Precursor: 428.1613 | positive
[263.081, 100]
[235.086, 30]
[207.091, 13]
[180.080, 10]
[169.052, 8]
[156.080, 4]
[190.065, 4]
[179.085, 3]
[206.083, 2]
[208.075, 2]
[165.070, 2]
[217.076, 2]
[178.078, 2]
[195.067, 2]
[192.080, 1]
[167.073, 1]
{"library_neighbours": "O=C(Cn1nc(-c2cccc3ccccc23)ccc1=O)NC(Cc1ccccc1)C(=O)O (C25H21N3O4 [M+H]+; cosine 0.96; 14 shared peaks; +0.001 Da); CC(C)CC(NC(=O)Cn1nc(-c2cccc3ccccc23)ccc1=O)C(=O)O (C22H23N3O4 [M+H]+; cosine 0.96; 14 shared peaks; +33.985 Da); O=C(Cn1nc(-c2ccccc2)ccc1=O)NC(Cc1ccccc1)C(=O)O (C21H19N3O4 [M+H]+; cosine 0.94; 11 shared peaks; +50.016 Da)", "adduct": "[M+H]+", "formula": "C25H21N3O4", "precursor_ion": "C25H22N3O4+", "fragments": "263.081 C16H11N2O2+, 235.086 C15H11N2O+, 207.091 C14H11N2+, 169.052 C11H7NO+", "smiles": "O=C(Cn1nc(-c2ccc3ccccc3c2)ccc1=O)NC(Cc1ccccc1)C(=O)O", "instrument": "Orbitrap ID-X", "collision_energy": "stepped or merged NCE 15/20/60"}
